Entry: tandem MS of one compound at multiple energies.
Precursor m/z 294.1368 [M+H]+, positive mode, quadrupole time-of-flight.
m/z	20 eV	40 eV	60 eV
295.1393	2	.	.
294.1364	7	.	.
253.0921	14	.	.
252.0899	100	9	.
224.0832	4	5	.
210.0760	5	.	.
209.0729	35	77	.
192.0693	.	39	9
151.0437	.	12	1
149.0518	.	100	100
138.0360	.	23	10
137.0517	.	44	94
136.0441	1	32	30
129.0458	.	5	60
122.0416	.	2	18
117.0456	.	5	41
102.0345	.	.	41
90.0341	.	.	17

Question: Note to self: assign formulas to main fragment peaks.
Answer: 252.0899 C10H11FN5O2+, 192.0693 C8H7FN5+, 138.0360 C7H5FNO+, 122.0416 C7H5FN+, 90.0341 C6H4N+
Question: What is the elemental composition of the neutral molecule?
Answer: C13H16FN5O2
Question: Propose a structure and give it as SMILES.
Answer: COCC(=O)Nc1ccc(-c2nnnn2C(C)C)c(F)c1
